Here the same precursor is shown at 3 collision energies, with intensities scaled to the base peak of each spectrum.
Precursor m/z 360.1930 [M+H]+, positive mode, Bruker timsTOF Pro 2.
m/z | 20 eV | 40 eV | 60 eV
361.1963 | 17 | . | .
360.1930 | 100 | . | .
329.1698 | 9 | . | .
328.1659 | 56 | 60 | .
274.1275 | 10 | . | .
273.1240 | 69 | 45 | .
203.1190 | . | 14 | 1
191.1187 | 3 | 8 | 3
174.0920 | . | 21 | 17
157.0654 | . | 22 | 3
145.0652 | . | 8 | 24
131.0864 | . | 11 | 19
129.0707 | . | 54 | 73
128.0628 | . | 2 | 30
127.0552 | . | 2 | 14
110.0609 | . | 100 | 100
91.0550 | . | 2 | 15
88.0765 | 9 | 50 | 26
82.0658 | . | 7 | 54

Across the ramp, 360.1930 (C19H26N3O4+) is the base peak at the low end and 110.0609 (C6H8NO+) at the high end.
FRAGMENTS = 328.1659 C18H22N3O3+; 273.1240 C15H17N2O3+; 203.1190 C12H15N2O+; 174.0920 C11H12NO+; 157.0654 C11H9O+; 145.0652 C10H9O+; 131.0864 C10H11+; 129.0707 C10H9+
FORMULA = C19H25N3O4
SMILES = COCCN1CC(C(=O)N2CC(C(N)=O)C(c3ccccc3)C2)CC1=O
